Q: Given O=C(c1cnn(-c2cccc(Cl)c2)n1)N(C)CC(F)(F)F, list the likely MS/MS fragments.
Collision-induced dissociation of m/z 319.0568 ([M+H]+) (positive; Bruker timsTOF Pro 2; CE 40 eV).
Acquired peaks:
206.0124	100
151.0062	20
150.0112	13
123.0001	9
114.0338	3
111.0001	3
115.0292	2
179.0017	2
CCS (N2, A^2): 165.9
